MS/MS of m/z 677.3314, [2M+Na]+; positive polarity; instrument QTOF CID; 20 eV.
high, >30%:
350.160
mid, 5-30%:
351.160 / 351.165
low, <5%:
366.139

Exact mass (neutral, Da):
327.1695
So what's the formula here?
C17H21N5O2
